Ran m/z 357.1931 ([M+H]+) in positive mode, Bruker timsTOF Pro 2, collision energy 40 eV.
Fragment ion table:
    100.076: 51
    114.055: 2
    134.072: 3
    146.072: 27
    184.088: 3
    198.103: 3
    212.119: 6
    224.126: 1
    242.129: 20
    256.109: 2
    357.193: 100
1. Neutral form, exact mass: 356.1848
2. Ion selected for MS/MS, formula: C19H25N4O3+
3. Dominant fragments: 242.129 C14H16N3O+, 212.119 C13H14N3+, 198.103 C12H12N3+, 184.088 C11H10N3+, 146.072 C8H8N3+, 100.076 C5H10NO+
4. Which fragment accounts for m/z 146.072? C8H8N3+
5. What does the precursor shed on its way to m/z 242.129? C5H9NO2
6. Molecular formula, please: C19H24N4O3
7. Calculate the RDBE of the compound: 10
8. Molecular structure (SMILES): Cc1cc(N2CC3COCCC3(C(=O)N3CCOCC3)C2)c(C#N)cn1
